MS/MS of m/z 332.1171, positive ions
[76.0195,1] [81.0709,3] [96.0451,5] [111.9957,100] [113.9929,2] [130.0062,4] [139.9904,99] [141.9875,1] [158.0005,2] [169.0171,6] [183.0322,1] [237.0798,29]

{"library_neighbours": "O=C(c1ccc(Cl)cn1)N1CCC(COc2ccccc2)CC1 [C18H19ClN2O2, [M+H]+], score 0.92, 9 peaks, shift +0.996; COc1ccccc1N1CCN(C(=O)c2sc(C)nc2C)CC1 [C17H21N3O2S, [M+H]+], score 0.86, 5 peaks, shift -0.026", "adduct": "[M+H]+", "formula": "C17H18ClN3O2", "smiles": "C1CN(C(=O)c2ccc(Cl)cn2)CCC1COc1ccccn1", "instrument": "Bruker timsTOF Pro 2", "collision_energy": "40 eV", "ccs": "173.3"}
